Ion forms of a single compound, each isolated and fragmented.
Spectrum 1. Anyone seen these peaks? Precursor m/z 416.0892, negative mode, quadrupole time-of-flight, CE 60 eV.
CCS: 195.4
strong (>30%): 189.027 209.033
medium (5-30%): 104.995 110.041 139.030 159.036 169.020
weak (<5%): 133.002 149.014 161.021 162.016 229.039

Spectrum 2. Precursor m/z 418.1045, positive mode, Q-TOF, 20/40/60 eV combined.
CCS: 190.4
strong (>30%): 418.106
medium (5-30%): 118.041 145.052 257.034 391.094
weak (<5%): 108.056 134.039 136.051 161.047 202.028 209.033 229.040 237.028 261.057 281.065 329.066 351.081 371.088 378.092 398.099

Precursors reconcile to 417.0965 from 416.0892 as [M-H]-, 417.0972 from 418.1045 as [M+H]+.
Best-fit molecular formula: C18H11F4N7O
Main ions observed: from the [M+H]+ precursor, 398.099 C18H11F3N7O+; 378.092 C18H10F2N7O+; 257.034 C11H5F4N2O+
Write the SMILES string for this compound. C(F)(F)(F)c1c(C(=O)Nc2ccc(-n3nccn3)nc2)cnn1-c1ccccc1F
